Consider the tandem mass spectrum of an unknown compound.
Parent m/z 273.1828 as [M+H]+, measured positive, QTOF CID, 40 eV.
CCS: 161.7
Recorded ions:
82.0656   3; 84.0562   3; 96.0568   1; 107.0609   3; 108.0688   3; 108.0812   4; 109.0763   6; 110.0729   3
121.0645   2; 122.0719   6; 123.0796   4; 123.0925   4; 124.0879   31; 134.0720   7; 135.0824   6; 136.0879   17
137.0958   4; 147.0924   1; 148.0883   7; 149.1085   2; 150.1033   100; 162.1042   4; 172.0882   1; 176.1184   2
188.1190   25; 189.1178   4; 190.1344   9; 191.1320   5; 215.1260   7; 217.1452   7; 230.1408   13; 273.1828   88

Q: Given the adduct [M+H]+, what is the neutral mass? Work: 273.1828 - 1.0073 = 272.1755 Da.
Tolerance 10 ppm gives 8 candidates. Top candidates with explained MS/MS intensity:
C11H21FN6O -2.1 ppm, 81%
C14H20N6 +2.1 ppm, 92%
C13H25ClN4 -4.6 ppm, 28%
C13H24N2O4 +7.0 ppm, 33%
C18H24O2 -7.7 ppm, 35%
Top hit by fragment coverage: C14H20N6 [+2.1 ppm, RDBE 8]
What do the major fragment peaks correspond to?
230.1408 C12H16N5+, loss of C2H5N
190.1344 C11H16N3+, loss of C3H5N3
188.1190 C11H14N3+, loss of C3H7N3
150.1033 C8H12N3+, loss of C6H9N3
148.0883 C8H10N3+, loss of C6H11N3
136.0879 C7H10N3+, loss of C7H11N3
134.0720 C7H8N3+, loss of C7H13N3
124.0879 C6H10N3+, loss of C8H11N3
109.0763 C6H9N2+, loss of C8H12N4
Fragment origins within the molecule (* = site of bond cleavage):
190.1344 *C1CCN(c2cc(C)nc(C)n2)CC1
188.1190 *C1CCN(c2cc(C)nc(C)n2)CC1
109.0763 *c1cc(C)nc(C)n1
Structure: Cc1cc(N2CCC(c3nncn3C)CC2)nc(C)n1 (C14H20N6).
